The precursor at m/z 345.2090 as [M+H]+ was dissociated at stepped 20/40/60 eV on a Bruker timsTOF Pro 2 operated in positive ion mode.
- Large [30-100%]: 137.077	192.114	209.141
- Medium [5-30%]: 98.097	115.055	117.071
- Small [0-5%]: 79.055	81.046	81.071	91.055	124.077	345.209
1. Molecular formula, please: C19H25FN4O
2. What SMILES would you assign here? Cc1ccc(C(C)NC(=O)N2CCC(Cn3cccn3)CC2)cc1F
